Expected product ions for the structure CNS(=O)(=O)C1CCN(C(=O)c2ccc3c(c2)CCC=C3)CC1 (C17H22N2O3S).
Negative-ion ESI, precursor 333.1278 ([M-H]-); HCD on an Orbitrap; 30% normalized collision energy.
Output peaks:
# High, > 30 %
93.9969 [CH4NO2S-]
# Mid, 5–30 %
63.9625 [O2S-] 64.9701 [HO2S-] 164.0831
# Low, ≤ 5 %
333.1292 [C17H21N2O3S-]
